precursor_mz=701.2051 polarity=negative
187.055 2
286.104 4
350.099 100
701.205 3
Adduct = [2M-H]-
Formula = C13H19F2N3O4S
Instrument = Bruker timsTOF Pro 2
Collision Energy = 20 eV
Ccs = 237.1
